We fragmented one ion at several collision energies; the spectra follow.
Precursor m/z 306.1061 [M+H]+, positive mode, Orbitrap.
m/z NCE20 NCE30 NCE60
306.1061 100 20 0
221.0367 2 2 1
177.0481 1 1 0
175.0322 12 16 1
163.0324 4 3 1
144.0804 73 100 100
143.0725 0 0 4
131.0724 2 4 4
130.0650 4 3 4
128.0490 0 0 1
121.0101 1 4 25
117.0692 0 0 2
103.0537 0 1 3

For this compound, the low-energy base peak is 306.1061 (C18H16N3S+) and the high-energy base peak is 144.0804 (C10H10N+).
{"fragments": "175.0322 C9H7N2S+, 144.0804 C10H10N+", "formula": "C18H15N3S", "smiles": "c1(-c2ccccc2)nnc(Cn2c(C)cc3ccccc32)s1"}
